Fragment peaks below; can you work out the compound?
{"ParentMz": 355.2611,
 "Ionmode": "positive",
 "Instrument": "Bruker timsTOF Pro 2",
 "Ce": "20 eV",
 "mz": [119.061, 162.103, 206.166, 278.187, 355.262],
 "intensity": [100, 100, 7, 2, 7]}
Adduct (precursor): [M+H]+
Monoisotopic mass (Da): 354.2532
Precursor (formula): C20H31N6+
For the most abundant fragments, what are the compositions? 206.166 C12H20N3+, 162.103 C9H12N3+, 119.061 C7H7N2+
Suggest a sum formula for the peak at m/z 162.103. C9H12N3+
Assign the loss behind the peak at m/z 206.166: C8H11N3
What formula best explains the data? C20H30N6
How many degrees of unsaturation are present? 9
Which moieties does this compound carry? tertiary amine, nitrile, piperidine, pyrazole
Candidate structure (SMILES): CCN1CCCC(CN(C)Cc2cc(C#N)n(C)c2)C1c1cnn(C)c1
